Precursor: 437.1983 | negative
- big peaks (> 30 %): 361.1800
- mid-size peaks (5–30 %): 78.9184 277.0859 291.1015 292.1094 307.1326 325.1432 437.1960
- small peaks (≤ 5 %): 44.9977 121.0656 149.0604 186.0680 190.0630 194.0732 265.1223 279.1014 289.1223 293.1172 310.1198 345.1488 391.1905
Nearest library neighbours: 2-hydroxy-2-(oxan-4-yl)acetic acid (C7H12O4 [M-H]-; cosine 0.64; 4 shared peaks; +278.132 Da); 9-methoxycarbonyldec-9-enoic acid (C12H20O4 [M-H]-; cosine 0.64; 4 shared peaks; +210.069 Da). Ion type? [M+HCOO]-. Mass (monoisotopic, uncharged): 392.1999. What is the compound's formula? C22H29FO5. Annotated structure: CC1CC2C3CCC4=CC(=O)C=CC4(C)C3(F)C(O)CC2(C)C1(O)C(=O)CO. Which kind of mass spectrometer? Orbitrap ID-X, MSn scans merged into one pseudo-MS2. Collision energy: NCE 15/20/40/60 merged.
